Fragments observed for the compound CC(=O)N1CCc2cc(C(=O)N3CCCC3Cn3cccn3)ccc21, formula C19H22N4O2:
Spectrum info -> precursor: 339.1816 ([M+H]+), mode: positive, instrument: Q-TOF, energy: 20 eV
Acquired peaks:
146.0611/2% = C9H8NO+
151.0760/21%
188.0712/100% = C11H10NO2+
271.1444/27% = C16H19N2O2+
339.1815/18% = C19H23N4O2+
